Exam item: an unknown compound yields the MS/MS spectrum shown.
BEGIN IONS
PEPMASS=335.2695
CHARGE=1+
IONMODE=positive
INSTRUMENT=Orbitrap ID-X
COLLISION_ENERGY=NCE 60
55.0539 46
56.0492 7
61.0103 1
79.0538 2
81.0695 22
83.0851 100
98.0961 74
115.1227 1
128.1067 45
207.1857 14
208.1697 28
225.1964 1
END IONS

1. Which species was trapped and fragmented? [M+H]+
2. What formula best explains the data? C20H34N2O2
3. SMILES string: O=C(NC1CCCCC1NC(=O)C1CCCCC1)C1CCCCC1
